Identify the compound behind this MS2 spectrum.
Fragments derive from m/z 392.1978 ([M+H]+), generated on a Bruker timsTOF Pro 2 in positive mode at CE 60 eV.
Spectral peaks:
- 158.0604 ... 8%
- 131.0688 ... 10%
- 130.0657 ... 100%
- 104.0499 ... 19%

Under [M+H]+, neutral M equals 392.1978 - 1.0073 = 391.1905 Da.
Candidates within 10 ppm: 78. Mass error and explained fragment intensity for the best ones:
C20H26FN3O4 -0.5 ppm, 100%
C23H25N3O3 +2.4 ppm, 100%
C23H25F4N -4.6 ppm, 100%
Product-ion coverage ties C23H25N3O3 with C23H25F4N; formula assigned as C23H25N3O3 (+2.4 ppm, RDBE 13).
Formulas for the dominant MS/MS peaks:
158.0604 C10H8NO+, loss of C13H18N2O2
130.0657 C9H8N+, loss of C14H18N2O3
104.0499 C7H6N+, loss of C16H20N2O3
Cleavage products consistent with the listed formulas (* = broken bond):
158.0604 *c1oc(-c2ccccc2)nc1C
In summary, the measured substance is n1c(-c2ccccc2)oc(C(=O)N2CCN(c3ccccc3OCC)CC2)c1C, of composition C23H25N3O3.
